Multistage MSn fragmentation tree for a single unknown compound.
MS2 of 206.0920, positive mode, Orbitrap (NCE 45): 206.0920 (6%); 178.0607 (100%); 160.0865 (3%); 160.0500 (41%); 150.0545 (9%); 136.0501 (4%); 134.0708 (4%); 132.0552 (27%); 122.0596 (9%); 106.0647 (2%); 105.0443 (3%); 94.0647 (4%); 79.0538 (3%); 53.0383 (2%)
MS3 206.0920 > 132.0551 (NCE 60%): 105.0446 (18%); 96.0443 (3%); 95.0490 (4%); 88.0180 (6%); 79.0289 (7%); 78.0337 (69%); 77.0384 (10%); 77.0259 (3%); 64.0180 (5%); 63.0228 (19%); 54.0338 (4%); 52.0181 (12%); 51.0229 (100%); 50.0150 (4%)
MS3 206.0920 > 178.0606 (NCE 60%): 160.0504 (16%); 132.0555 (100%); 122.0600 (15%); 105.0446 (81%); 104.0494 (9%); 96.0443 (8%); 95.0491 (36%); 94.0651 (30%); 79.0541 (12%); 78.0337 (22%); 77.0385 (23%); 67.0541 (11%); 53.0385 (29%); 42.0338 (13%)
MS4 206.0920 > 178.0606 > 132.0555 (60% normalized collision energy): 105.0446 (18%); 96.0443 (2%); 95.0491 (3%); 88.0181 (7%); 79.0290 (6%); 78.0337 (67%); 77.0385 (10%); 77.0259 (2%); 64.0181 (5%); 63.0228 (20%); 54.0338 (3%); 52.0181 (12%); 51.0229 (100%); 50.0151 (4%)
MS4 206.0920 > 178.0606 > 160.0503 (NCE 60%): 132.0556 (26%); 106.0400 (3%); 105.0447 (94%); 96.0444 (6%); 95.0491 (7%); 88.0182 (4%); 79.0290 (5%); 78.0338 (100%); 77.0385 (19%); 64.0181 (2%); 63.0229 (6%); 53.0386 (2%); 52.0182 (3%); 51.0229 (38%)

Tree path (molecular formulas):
C10H12N3O2+ -(C3H6O2)-> C7H6N3+
C10H12N3O2+ -(C2H4)-> C8H8N3O2+ -(CH2O2)-> C7H6N3+
C10H12N3O2+ -(C2H4)-> C8H8N3O2+ -(H2O)-> C8H6N3O+
Ionization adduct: [M+H]+. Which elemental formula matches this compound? C10H11N3O2. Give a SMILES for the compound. c12nc(C)c(C(=O)O)cc1cnn2CC.
